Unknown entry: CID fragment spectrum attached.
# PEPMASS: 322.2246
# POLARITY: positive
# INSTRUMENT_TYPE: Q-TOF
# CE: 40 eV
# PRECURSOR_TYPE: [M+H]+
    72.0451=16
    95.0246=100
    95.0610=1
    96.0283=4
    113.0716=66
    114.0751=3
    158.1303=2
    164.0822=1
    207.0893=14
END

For [M+H]+ the neutral molecule weighs 322.2246 - 1.0073 = 321.2173.
Candidates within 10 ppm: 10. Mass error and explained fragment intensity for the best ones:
C13H28FN5O3 -0.9 ppm, 96%
C14H32N3O3P -2.5 ppm, 47%
C16H27N5O2 +2.6 ppm, 97%
C11H28ClN9 +5.3 ppm, 88%
Tie-break: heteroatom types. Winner C16H27N5O2 (+2.6 ppm, RDBE 6); runner-up C13H28FN5O3 needs more element kinds.
Main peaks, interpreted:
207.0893 C9H11N4O2+, loss of C7H17N
113.0716 C5H9N2O+, loss of C11H19N3O
95.0246 C4H3N2O+, loss of C12H25N3O
72.0451 C3H6NO+, loss of C13H22N4O
Here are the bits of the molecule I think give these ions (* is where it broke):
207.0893 *C(=O)N1CCN(C(=O)c2ccnn2*)CC1
95.0246 *C(=O)c1ccnn1*
72.0451 *C(=O)N(C)C
On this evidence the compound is N,N-dimethyl-4-[1-(pentan-3-yl)-1H-pyrazole-5-carbonyl]piperazine-1-carboxamide (C16H27N5O2), SMILES CCC(CC)n1nccc1C(=O)N1CCN(C(=O)N(C)C)CC1.
